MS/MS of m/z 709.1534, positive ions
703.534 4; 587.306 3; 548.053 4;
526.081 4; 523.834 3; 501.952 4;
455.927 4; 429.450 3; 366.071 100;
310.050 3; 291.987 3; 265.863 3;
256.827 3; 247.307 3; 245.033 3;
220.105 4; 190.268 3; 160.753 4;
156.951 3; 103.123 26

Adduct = [2M+Na]+
Formula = C11H16F3N3O4S
Smiles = c1c(S(=O)(=O)N(C)CCO)cnc(NCCO)c1C(F)(F)F
Instrument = Bruker timsTOF Pro 2
Collision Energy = 60 eV
Ccs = 267.1
